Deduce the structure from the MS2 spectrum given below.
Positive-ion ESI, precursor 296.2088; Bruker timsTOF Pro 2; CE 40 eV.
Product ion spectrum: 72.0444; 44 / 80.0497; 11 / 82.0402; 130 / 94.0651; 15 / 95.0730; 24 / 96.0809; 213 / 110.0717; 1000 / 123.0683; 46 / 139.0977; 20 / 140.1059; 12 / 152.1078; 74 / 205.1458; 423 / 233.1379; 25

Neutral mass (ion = [M+H]+): 296.2088 - 1.0073 = 295.2015 Da.
Against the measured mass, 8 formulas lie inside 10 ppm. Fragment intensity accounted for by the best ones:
C11H26FN5O3 -1.5 ppm, 30%
C14H25N5O2 +2.4 ppm, 99%
C12H30N3O3P -3.2 ppm, 27%
C13H30ClN3O2 -3.8 ppm, 23%
C9H23F2N9 -9.9 ppm, 35%
m/z 152.1078 -> C9H14NO+ (from C14H25N5O2); no match within C9H23F2N9.
Formula C14H25N5O2 matches the most product ion signal (+2.4 ppm, 5 rings plus double bonds).
Proposed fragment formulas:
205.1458 C11H17N4+, loss of C3H9NO2
152.1078 C9H14NO+, loss of C5H12N4O
110.0717 C5H8N3+, loss of C9H18N2O2
96.0809 C6H10N+, loss of C8H16N4O2
82.0402 C3H4N3+, loss of C11H22N2O2
Matched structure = 2-{1-[(2-ethyl-2H-1,2,3-triazol-4-yl)methyl]-3-hydroxypiperidin-3-yl}-N,N-dimethylacetamide, C14H25N5O2, C(C)n1ncc(CN2CCCC(O)(CC(=O)N(C)C)C2)n1
